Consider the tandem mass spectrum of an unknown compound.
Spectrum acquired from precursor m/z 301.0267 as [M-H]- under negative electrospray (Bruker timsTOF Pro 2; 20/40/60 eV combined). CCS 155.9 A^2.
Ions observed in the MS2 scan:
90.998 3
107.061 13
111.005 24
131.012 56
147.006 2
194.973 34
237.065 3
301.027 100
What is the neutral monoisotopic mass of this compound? 302.0337
Precursor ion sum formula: C12H8F3N2O2S-
Product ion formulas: 194.973 C6H2F3O2S-; 131.012 C6H2F3-; 111.005 C6HF2-; 107.061 C6H7N2-
Any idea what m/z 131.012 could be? C6H2F3-
Precursor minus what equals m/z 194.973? C6H6N2
Deduce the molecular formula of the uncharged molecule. C12H9F3N2O2S
Index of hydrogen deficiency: 8
Present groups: aniline nitrogen, sulfonamide, benzene ring, pyridine, aryl fluoride
Structure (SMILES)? Cc1ccncc1NS(=O)(=O)c1cc(F)c(F)c(F)c1
